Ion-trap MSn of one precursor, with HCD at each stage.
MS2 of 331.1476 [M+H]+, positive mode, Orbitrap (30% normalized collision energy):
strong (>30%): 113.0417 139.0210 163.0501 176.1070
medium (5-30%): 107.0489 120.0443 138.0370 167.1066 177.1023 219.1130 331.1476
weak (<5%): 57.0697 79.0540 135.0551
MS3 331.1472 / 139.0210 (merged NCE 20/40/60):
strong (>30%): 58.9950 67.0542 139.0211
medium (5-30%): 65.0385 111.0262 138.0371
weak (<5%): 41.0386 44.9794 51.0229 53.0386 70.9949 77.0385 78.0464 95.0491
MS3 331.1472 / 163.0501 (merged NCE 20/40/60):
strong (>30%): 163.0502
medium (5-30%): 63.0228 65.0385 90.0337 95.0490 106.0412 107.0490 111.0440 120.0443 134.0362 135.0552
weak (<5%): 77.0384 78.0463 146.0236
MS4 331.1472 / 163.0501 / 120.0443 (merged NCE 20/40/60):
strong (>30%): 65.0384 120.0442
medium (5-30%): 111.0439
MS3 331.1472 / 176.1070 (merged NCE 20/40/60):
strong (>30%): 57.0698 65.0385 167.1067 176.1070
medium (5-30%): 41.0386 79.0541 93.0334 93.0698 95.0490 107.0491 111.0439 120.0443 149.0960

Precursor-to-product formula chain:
C18H23N2O2S+, minus C11H16N2O gives C7H7OS+
C18H23N2O2S+, minus C10H16S gives C8H7N2O2+, minus CHNO gives C7H6NO+
C18H23N2O2S+, minus C7H9NOS gives C11H14NO+
FORMULA: C18H22N2O2S
SMILES: Cc1c(C(=O)NN=Cc2cccc(OCCCC)c2)csc1C
